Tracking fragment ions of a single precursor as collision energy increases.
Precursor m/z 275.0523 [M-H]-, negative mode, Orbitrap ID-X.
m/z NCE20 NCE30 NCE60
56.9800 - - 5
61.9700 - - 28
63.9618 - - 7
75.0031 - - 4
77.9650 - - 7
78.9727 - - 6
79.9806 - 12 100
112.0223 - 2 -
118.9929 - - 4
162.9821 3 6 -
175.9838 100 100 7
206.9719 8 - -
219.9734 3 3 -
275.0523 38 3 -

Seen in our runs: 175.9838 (C5H6NO2S2-) tops the low-energy scan, 79.9806 (H2NO2S-) tops the high-energy scan.
{"formula": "C10H16N2O3S2", "smiles": "CCC(C)NC(=O)c1cc(S(N)(=O)=O)c(C)s1"}
